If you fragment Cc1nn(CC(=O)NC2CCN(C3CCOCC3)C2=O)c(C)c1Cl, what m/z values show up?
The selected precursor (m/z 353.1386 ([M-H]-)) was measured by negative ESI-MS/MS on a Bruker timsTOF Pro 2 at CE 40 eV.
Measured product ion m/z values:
S (>30%): 129.020	143.037 | M (5-30%): 129.024	209.092	209.098 | W (<5%): 353.137
Collision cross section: 185.8
